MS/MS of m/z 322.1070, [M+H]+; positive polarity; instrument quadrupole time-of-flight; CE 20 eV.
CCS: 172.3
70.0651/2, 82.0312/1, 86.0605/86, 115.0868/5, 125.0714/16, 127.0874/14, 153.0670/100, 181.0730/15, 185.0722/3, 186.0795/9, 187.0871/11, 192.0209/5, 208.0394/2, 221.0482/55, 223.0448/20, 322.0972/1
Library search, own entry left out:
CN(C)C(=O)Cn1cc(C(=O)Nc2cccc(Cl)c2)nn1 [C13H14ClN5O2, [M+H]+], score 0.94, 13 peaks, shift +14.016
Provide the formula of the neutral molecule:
C14H16ClN5O2
Determine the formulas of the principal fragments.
86.0605 C4H8NO+
Which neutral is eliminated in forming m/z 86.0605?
C10H9ClN4O
Groups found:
amide; benzene ring; aryl chloride
2D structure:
c1cc(NC(=O)c2cn(CC(=O)N(C)C)nn2)cc(Cl)c1C
